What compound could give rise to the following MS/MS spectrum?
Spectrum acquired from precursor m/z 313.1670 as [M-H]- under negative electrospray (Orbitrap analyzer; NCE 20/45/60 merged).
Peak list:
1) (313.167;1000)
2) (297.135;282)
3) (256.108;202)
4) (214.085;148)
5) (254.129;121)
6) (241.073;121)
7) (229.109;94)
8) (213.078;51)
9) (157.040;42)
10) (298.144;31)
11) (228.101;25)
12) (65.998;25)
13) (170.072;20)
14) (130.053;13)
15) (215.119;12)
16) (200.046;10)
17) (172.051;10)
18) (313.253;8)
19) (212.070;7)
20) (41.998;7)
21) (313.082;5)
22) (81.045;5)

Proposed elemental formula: C17H22N4O2. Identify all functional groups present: amide, methoxy, aniline nitrogen, benzene ring, pyrimidine. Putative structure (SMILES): COc1cc(Nc2ccc(NC(=O)CC(C)C)cc2)nc(C)n1.
